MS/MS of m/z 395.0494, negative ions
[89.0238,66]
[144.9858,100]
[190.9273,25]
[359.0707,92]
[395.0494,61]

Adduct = [M+Cl]-
Neutral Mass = 360.0789
Candidate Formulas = C15H19ClFN2O3P (-1.6 ppm), C17H14ClFN4O2 (+3.0 ppm), C23H9FN4 (-3.1 ppm); 66 CHNOPSFCl formulas within 5 ppm
Formula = C17H14ClFN4O2
Fragments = 359.0707 C17H13ClFN4O2-; 144.9858 C6H3ClFO-
Neutral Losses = ClH (hydrogen chloride) to 359.0707
Groups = amide; benzene ring; pyridine; imidazole; aryl fluoride; aryl chloride
Smiles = O=C(COc1ccc(F)cc1Cl)NCc1ccc(-n2ccnc2)nc1
Instrument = Orbitrap ID-X, MSn scans merged into one pseudo-MS2
Collision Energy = merged NCE 15/20/40/60
